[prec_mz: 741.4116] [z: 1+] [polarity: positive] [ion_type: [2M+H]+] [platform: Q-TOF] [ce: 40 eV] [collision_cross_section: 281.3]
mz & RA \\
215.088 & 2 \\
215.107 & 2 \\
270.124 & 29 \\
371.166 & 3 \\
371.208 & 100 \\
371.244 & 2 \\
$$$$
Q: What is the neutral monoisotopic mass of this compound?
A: 370.2005
Q: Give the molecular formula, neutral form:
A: C20H26N4O3
Q: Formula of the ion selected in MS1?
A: C40H53N8O6+
Q: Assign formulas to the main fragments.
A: 371.208 C20H27N4O3+, 270.124 C15H16N3O2+
Q: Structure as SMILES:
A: c1cccc(-c2cc(C(=O)N3CCN(CC(=O)N(CC)CC)CC3)no2)c1
